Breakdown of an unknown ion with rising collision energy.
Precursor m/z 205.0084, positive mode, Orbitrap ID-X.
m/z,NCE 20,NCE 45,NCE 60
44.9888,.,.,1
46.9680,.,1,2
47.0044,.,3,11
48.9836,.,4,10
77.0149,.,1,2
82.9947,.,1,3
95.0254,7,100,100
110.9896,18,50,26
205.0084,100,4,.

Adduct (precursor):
[M+H]+
Molecular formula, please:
C7H9O3PS
Compound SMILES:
c1cc(C(=O)O)sc1P(C)(C)=O
